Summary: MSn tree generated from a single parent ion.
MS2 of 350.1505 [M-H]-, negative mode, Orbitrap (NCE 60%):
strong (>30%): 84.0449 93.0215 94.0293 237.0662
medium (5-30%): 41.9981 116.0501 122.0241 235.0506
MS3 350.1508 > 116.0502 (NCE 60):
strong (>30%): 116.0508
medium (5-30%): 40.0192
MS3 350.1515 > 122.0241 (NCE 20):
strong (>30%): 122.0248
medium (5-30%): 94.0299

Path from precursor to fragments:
C20H20N3O3- -(C12H14N2O3)-> C8H6N-
C20H20N3O3- -(C14H16N2O)-> C6H4NO2-
formula: C20H21N3O3
smiles: O=C1CCCN1CCC1CN(C(=O)c2cc[nH]c(=O)c2)c2ccccc21
